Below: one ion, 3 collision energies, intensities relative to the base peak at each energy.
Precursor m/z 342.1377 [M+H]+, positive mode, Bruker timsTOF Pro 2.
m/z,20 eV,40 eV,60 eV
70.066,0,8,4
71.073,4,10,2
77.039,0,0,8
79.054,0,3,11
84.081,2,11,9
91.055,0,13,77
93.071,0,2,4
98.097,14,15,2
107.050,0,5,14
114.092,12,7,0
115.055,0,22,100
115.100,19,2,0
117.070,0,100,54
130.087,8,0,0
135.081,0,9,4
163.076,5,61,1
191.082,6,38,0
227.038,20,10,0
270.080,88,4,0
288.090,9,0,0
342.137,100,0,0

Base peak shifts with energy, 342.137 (C16H24NO5S+) first, then 115.055 (C9H7+) at the top of the ramp.
FRAGMENTS	270.080 C12H16NO4S+, 227.038 C10H11O4S+, 163.076 C10H11O2+, 117.070 C9H9+, 115.100 C6H13NO+, 115.055 C9H7+, 114.092 C6H12NO+, 98.097 C6H12N+
FORMULA	C16H23NO5S
SMILES	CC1OCCN(S(=O)(=O)c2ccc(C(C)(C)C(=O)O)cc2)C1C
